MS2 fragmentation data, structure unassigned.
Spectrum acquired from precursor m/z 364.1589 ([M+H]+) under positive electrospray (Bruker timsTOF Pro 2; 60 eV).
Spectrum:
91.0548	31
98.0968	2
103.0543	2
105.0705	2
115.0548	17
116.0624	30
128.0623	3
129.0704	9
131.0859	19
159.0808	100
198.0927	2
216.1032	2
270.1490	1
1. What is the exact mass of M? 363.1504
2. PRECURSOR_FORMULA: C19H26NO4S+
3. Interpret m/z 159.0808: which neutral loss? C8H15NO3S
4. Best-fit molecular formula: C19H25NO4S
5. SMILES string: S1(=O)(=O)CCC(N(CCC)C(=O)Cc2coc3c(C)c(C)ccc23)C1
6. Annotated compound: 2-(6,7-dimethyl-1-benzofuran-3-yl)-N-(1,1-dioxo-1lambda6-thiolan-3-yl)-N-propylacetamide
